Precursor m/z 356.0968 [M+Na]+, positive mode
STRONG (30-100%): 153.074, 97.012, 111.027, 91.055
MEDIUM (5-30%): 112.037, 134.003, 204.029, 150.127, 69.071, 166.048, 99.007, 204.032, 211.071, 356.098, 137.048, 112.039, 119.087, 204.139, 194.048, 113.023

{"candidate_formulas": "C15H19N5S2 (-1.8 ppm), C14H23NO4S2 (+2.2 ppm), C11H25Cl2N3O2S (+9.4 ppm); 67 CHNOPSFCl formulas within 10 ppm", "formula": "C14H23NO4S2", "fragments": "153.074 C9H13S+, 134.003 C5H5NNaS+, 97.012 C5H5S+", "smiles": "COCCS(=O)(=O)CC(=O)NC(c1cccs1)C(C)(C)C", "instrument": "Bruker timsTOF Pro 2", "collision_energy": "40 eV", "ccs": "176.2"}
